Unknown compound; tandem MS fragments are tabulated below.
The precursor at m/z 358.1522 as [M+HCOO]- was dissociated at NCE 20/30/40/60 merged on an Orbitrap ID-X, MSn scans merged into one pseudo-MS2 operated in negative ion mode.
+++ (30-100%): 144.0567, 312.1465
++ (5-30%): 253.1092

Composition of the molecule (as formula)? C16H19N5O2. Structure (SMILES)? CNC(=O)C1CCCCN1C(=O)c1cccc(-c2ncn[nH]2)c1.
